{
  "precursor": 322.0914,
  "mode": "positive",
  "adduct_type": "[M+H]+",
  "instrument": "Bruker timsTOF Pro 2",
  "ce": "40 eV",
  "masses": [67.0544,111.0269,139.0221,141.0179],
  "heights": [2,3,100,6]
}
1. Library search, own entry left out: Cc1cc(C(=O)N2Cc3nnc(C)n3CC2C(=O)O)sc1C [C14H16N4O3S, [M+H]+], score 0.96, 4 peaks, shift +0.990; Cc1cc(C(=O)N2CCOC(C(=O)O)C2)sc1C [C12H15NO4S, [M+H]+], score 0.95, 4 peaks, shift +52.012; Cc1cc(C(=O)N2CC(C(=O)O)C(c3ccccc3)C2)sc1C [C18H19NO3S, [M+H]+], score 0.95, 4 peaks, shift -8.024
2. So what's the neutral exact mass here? 321.0835
3. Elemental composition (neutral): C16H16FNO3S
4. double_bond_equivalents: 9
5. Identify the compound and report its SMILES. Cc1cc(C(=O)NCC(C(=O)O)c2ccc(F)cc2)sc1C
